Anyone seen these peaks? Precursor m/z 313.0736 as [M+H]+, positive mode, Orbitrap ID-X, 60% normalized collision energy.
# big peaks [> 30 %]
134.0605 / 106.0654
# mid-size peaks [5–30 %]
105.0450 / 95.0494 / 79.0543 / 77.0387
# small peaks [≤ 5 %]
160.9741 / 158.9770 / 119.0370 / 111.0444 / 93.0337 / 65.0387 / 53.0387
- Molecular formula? C17H13ClN2O2
- Peak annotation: 134.0605 C8H8NO+; 106.0654 C7H8N+; 79.0543 C6H7+; 77.0387 C6H5+
- Give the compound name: 7-chloro-4-quinolinyl methyl(phenyl)carbamate
- SMILES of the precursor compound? CN(C(=O)Oc1ccnc2cc(Cl)ccc12)c1ccccc1
